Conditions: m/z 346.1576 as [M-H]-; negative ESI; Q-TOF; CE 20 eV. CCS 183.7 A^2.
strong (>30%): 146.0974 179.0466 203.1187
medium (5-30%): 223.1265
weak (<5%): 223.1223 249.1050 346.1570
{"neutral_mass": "347.1645", "precursor_ion": "C18H21FN3O3-", "fragments": "249.1050 C13H14FN2O2-; 223.1265 C12H16FN2O-; 203.1187 C12H15N2O-; 179.0466 C8H7N2O3-; 146.0974 C10H12N-", "formula": "C18H22FN3O3", "rdbe": "9", "groups": "amide; urea; benzene ring; furan; aryl fluoride", "smiles": "CC(C)(CNC(=O)CNC(=O)NCc1ccco1)c1ccccc1F"}
